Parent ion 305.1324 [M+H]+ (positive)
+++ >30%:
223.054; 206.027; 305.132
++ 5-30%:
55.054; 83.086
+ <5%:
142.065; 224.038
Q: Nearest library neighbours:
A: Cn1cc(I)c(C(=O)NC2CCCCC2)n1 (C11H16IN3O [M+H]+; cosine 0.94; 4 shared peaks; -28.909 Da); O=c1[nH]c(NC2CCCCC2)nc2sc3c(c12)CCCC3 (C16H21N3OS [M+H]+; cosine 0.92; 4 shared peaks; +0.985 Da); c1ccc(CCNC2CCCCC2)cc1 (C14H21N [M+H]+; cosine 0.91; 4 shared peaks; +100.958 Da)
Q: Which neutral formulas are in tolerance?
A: C7H22FN6O2PS (+1.5 ppm), C13H21FN2O3S (-1.9 ppm), C16H20N2O2S (+1.9 ppm), C11H15F3N6O (-2.7 ppm), C11H21ClN6S (+4.7 ppm); 22 CHNOPSFCl formulas within 5 ppm
Q: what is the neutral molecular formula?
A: C16H20N2O2S
Q: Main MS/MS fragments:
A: 223.054 C10H11N2O2S+, 206.027 C10H8NO2S+, 142.065 C10H8N+, 83.086 C6H11+, 55.054 C4H7+
Q: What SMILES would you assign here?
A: Cc1ccc2cccc(S(=O)(=O)NC(C)C3CCC3)c2n1
Q: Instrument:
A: Orbitrap ID-X
Q: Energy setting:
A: NCE 20%
